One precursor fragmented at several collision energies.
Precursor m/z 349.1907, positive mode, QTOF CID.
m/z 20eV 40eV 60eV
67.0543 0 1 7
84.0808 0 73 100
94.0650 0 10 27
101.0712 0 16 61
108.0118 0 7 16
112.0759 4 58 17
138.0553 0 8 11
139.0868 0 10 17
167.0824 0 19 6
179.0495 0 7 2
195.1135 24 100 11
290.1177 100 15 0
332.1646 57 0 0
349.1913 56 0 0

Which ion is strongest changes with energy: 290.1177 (C11H20N3O4S+) at the low end, 84.0808 (C5H10N+) at the high end.
- Determine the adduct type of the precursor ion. [M+H]+
- Chemical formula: C14H28N4O4S
- SMILES: C1C(C(=O)NCCCN(C(C)C)S(C)(=O)=O)CCCN1C(N)=O
